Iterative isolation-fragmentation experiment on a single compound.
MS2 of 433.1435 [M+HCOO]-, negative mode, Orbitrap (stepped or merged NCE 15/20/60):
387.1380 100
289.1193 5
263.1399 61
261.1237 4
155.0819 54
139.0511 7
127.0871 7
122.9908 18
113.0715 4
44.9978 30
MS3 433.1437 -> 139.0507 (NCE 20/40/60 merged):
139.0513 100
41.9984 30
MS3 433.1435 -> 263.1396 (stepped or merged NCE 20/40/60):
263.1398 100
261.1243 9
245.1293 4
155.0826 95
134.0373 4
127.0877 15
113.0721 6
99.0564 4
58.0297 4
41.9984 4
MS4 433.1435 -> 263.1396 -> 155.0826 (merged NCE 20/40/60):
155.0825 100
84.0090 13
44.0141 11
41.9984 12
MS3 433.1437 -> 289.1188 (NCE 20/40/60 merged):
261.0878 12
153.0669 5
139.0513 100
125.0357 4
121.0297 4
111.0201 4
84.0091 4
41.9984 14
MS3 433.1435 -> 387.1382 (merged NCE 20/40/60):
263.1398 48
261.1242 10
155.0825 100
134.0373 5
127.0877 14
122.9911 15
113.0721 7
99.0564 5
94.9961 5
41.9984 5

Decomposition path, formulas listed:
C21H25N2O6S- -(C15H18O4S)-> C6H7N2O2-
C21H25N2O6S- -(C7H6O3S)-> C14H19N2O3- -(C7H8O)-> C7H11N2O2-
C21H25N2O6S- -(C6H8O2S)-> C15H17N2O4-
C21H25N2O6S- -(CH2O2)-> C20H23N2O4S-
{"formula": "C20H24N2O4S", "smiles": "COc1ccc(C(O)CNC(=O)C2CCCN2C(=O)Cc2cccs2)cc1"}
